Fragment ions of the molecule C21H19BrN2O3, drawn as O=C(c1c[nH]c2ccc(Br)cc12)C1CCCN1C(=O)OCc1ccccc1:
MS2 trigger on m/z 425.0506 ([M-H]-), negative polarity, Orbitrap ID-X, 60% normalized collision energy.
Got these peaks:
78.9184 = 100
244.9722 = 18
220.9483 = 9
217.9611 = 7
193.9609 = 3
288.9991 = 2
221.9557 = 2
